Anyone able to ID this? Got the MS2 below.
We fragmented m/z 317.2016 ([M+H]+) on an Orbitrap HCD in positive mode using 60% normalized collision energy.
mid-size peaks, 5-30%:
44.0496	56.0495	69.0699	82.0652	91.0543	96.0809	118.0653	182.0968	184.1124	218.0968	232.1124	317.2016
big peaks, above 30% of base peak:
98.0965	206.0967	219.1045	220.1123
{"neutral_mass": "316.1939", "precursor_ion": "C22H25N2+", "fragments": "219.1045 C16H13N+; 206.0967 C15H12N+; 98.0965 C6H12N+", "formula": "C22H24N2", "rdbe": "12", "class": "Quinolines and derivatives / Phenylquinolines", "groups": "secondary amine; benzene ring; pyridine; piperidine", "name": "Pipequaline", "smiles": "c1ccc(-c2cc(CCC3CCNCC3)c3ccccc3n2)cc1"}
